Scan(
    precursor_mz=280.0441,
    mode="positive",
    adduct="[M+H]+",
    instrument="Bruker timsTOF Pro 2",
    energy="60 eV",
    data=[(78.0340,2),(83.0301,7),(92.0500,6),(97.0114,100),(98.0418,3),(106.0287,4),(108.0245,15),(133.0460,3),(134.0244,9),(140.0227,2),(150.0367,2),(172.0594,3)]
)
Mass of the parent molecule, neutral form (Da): 279.0365
Calculated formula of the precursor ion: C13H11FNO3S+
Anyone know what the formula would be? C13H10FNO3S
RDB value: 9
Identity: 2-fluoro-5-[2-(thiophen-3-yl)acetamido]benzoic acid
Top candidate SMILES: O=C(Cc1ccsc1)Nc1ccc(F)c(C(=O)O)c1
